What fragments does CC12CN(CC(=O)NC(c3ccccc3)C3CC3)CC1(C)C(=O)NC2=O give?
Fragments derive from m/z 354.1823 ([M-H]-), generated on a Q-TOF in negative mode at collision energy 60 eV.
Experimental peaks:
strong (>30%): 124.041 167.083
medium (5-30%): 179.083 77.040
weak (<5%): 181.099 122.025 138.058 126.055
CCS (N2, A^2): 185.8
